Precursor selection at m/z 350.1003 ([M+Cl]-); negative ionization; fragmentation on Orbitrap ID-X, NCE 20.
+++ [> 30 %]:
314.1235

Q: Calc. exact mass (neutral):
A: 315.1307
Q: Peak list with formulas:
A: 314.1235 C13H15F3N5O-
Q: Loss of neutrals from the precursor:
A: ClH (hydrogen chloride) to 314.1235
Q: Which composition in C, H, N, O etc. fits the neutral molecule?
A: C13H16F3N5O
Q: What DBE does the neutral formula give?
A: 7
Q: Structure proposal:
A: CCCCn1nccc1NC(=O)Cn1ccc(C(F)(F)F)n1
